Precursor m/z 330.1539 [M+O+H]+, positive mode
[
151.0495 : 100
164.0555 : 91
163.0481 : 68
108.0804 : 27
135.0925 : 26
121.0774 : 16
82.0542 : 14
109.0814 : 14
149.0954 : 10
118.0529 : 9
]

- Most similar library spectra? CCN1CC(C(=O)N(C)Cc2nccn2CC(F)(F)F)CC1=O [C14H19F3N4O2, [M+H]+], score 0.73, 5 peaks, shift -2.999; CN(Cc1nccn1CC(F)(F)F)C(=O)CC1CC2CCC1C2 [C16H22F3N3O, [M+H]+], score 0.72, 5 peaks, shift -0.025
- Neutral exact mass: 313.1514
- Formula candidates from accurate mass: C14H18F3N5 (+0.9 ppm), C13H23ClF3N3 (-5.0 ppm), C9H21F2N7OS (+6.6 ppm), C13H28FNO2S2 (-9.1 ppm); 25 CHNOPSFCl formulas within 10 ppm
- Neutral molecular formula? C14H18F3N5
- Which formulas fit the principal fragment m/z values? 163.0481 C6H6F3N2+, 151.0495 C5H6F3N2+, 108.0804 C7H10N+, 82.0542 C4H6N2+
- SMILES: Cn1cc(C2CCCN2Cc2nccn2CC(F)(F)F)cn1
- Which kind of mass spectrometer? Bruker timsTOF Pro 2
- CE: 40 eV
- Collision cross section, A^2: 164.0
